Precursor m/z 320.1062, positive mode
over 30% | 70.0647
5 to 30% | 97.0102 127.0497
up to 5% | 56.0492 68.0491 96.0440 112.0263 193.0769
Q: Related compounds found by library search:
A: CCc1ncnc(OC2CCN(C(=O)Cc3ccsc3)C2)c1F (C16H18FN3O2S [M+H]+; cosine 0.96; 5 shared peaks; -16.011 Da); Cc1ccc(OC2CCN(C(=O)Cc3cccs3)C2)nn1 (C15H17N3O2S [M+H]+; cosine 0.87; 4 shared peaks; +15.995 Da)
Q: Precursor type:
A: [M+H]+
Q: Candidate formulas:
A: C15H17N3O3S (-0.4 ppm), C13H11F2N7O (-1.2 ppm), C7H19ClFN7O2S (-1.3 ppm), C11H21F3NO2PS (+2.0 ppm), C8H23ClN5O2PS (-2.9 ppm); 30 CHNOPSFCl formulas within 5 ppm
Q: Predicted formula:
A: C15H17N3O3S
Q: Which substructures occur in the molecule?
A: amide; methoxy; pyrrolidine; thiophene
Q: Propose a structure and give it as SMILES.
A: COc1nccnc1OC1CCN(C(=O)Cc2ccsc2)C1
Q: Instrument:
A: Orbitrap ID-X
Q: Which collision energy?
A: NCE 60%
